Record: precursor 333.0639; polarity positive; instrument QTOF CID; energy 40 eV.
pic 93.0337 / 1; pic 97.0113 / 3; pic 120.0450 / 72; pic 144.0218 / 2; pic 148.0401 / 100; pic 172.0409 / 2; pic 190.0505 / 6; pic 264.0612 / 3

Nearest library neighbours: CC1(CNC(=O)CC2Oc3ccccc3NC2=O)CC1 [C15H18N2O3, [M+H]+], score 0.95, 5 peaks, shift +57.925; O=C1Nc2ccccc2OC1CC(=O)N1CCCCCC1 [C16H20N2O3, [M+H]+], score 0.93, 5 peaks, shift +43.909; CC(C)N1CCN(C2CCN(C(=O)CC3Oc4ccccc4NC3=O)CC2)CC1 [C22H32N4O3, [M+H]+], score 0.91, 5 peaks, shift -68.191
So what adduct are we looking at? [M+H]+
Which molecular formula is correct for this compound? C16H13ClN2O4
Identify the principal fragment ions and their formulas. 190.0505 C10H8NO3+, 148.0401 C8H6NO2+, 120.0450 C7H6NO+
Neutral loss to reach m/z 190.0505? C6H6ClNO
Degrees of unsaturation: 11
Identify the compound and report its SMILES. O=C(CC1Oc2ccccc2NC1=O)Nc1ccc(O)c(Cl)c1
Any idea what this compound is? N-(3-chloro-4-hydroxyphenyl)-2-(3-oxo-3,4-dihydro-2H-1,4-benzoxazin-2-yl)acetamide
